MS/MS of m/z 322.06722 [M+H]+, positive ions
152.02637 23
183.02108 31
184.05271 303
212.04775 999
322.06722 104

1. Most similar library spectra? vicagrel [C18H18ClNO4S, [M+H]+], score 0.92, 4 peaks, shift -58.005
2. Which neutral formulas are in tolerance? C11H19ClF3NS2 (0.0 ppm), C13H11N3O7 (+0.8 ppm), C16H16ClNO2S (+2.9 ppm), C16H10F3NO3 (-4.2 ppm); 40 CHNOPSFCl formulas within 5 ppm
3. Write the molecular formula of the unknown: C16H16ClNO2S
4. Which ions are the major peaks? 212.04775 C10H11ClNO2+; 184.05271 C9H11ClNO+; 183.02108 C9H8ClO2+
5. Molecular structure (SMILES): c1(C(C(=O)OC)N2CCc3sccc3C2)ccccc1Cl
6. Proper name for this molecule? clopidogrel
7. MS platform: Orbitrap ID-X
8. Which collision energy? NCE 20
